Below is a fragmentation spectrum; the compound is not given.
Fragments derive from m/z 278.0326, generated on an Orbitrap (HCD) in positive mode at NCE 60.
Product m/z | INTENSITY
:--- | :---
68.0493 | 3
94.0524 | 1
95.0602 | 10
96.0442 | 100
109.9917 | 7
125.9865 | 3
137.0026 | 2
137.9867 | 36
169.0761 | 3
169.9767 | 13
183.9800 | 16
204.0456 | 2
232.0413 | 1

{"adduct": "[M+H]+", "neutral_mass": "277.0254", "precursor_ion": "C12H9ClN3O3+", "fragments": "183.9800 C7H3ClNO3+, 169.0761 C11H9N2+, 137.9867 C7H3ClO+, 109.9917 C6H3Cl+, 96.0442 C5H6NO+, 95.0602 C5H7N2+", "formula": "C12H8ClN3O3", "rdbe": "10", "class": "Benzenoids > Benzene and substituted derivatives > Benzoic acids and derivatives", "groups": "amide; nitro; benzene ring; pyridine; aryl chloride", "smiles": "O=C(Nc1ccncc1)c1cc([N+](=O)[O-])ccc1Cl"}
